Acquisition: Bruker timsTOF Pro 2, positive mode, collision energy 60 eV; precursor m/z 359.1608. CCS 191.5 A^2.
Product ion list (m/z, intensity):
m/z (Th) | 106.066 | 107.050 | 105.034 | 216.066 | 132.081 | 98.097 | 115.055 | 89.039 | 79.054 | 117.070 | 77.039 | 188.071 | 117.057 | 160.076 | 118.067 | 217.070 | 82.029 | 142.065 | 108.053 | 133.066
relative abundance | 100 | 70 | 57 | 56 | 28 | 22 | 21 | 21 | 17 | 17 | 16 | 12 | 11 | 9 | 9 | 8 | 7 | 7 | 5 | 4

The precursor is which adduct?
[M+H]+
Possible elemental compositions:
C15H18F4N6 (+1.7 ppm), C19H22N2O5 (+1.8 ppm), C14H28FO7P (-6.0 ppm), C14H28F2N2O2S2 (-7.0 ppm); 76 CHNOPSFCl formulas within 10 ppm
Formula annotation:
C19H22N2O5
Are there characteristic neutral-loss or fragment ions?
105.034 = benzoyl; 77.039 = phenyl
Can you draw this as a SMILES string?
O=C(NC1(C(=O)O)CCCCC1)c1ccc(CN2C(=O)CCC2=O)cc1
